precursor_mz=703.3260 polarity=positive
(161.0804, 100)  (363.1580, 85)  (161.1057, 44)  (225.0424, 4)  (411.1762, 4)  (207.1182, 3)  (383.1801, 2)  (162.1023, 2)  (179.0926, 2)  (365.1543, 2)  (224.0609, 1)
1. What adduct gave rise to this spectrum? [2M+Na]+
2. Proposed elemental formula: C14H24N6O2S
3. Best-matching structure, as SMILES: Cc1nn(C(C)C)c(C)c1S(=O)(=O)Nc1nc(C(C)C)nn1C
4. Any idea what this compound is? 3,5-dimethyl-N-[1-methyl-3-(propan-2-yl)-1H-1,2,4-triazol-5-yl]-1-(propan-2-yl)-1H-pyrazole-4-sulfonamide
5. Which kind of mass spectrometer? Bruker timsTOF Pro 2
6. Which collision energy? 60 eV
7. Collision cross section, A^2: 270.1
